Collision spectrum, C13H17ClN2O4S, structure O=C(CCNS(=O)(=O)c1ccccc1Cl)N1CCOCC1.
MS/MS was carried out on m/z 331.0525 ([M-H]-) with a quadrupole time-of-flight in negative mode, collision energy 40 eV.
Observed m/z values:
mz,intensity,formula
77.9663,10,NO2S-
84.0439,2,C4H6NO-
86.0604,34,C4H8NO-
90.0357,5,
98.0602,4,C5H8NO-
126.0099,7,
128.0720,34,C6H10NO2-
189.9742,100,C6H5ClNO2S-
331.0491,3,
Ion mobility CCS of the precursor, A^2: 170.5
